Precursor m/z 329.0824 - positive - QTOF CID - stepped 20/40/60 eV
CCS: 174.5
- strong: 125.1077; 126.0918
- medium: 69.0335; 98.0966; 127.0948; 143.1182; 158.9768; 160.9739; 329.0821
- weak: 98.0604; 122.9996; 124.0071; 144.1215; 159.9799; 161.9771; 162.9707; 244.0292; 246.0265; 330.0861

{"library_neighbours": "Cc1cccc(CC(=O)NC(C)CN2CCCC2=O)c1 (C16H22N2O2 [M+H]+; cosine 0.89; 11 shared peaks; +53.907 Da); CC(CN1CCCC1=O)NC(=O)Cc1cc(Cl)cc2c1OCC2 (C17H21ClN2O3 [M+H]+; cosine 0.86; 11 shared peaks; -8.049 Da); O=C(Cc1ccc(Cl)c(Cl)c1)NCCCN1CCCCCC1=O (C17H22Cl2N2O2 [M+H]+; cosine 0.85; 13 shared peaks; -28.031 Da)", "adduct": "[M+H]+", "formula": "C15H18Cl2N2O2", "precursor_ion": "C15H19Cl2N2O2+", "rdbe": "7", "smiles": "CC(CN1CCCC1=O)NC(=O)Cc1cc(Cl)ccc1Cl"}
